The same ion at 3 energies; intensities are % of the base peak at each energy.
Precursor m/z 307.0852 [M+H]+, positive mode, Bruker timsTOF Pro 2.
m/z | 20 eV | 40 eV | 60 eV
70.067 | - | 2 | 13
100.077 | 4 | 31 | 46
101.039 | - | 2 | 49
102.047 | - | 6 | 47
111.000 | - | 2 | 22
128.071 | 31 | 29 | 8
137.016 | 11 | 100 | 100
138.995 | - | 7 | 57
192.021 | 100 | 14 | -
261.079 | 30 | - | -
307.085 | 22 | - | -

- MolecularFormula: C15H15ClN2O3
- Proposed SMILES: C1CCC(C(=O)O)N1Cc1ncc(-c2ccccc2Cl)o1
